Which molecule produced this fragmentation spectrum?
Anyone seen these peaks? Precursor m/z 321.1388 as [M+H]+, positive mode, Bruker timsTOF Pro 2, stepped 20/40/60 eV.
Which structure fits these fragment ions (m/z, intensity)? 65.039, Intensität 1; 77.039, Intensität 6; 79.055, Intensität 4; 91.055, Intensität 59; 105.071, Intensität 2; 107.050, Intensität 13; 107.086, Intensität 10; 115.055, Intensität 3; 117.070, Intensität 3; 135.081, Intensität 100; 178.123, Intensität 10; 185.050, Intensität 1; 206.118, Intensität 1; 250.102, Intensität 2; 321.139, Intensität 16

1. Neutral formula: C15H20N4O2S
2. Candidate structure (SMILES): CCOc1ccccc1CN(C)CC(=O)Nc1nnc(C)s1
